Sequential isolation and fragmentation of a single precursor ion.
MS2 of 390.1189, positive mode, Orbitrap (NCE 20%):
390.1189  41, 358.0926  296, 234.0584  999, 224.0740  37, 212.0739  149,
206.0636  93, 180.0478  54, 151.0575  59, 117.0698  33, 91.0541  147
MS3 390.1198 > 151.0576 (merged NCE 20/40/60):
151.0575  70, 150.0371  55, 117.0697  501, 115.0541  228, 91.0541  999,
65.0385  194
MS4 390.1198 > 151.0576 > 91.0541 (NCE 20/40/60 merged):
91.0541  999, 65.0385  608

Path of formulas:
C20H24NO3S2+ -(C11H13NO3S)-> C9H11S+ -(C2H4S)-> C7H7+
ADDUCT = [M+H]+
FORMULA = C20H23NO3S2
SMILES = COC(=O)c1c(NC(=O)C(C)SCc2ccccc2)sc2c1CCCC2
